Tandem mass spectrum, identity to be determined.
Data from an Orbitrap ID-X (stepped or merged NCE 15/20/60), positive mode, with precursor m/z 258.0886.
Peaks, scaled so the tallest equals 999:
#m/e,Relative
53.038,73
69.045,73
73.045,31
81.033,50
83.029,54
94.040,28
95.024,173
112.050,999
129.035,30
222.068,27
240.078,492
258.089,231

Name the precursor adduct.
[M+H]+
Peak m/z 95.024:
C4H3N2O+
Losses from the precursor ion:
H2O (water) to 240.078
Best-fit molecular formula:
C10H12FN3O4
From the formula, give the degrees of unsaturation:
6
What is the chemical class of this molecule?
Nucleoside and nucleotide analogues / Cyclopentyl nucleosides
List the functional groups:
alcohol; aniline nitrogen; pyrimidine
What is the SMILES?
Nc1ccn(C2C(F)=C(CO)C(O)C2O)c(=O)n1
